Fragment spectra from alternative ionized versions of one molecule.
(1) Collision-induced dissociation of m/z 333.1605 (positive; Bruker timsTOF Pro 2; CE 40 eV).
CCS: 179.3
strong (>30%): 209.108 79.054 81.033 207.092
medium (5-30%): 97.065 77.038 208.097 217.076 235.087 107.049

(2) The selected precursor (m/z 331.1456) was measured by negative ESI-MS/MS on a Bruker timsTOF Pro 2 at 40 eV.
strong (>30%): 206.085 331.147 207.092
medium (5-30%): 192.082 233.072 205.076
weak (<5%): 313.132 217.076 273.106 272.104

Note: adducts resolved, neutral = 332.1532 from 333.1605 as [M+H]+, 332.1529 from 331.1456 as [M-H]-.
{"formula": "C21H20N2O2", "fragments": "from the [M+H]+ precursor, 209.108 C14H13N2+, 207.092 C14H11N2+, 97.065 C6H9O+, 81.033 C5H5O+, 79.054 C6H7+", "smiles": "O=C(Nc1c(-c2ccccc2)[nH]c2ccccc12)C1CC2CCC1O2"}
